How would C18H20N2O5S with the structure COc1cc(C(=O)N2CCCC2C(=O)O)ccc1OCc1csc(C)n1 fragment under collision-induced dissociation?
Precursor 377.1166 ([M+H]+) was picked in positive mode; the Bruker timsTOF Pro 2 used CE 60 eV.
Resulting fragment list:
SMALL [below 5%]: 123.0446, 178.0088, 219.0346. MEDIUM [5-30%]: 72.9906, 151.0397, 163.0445. LARGE [above 30% of base peak]: 70.9950, 112.0219.
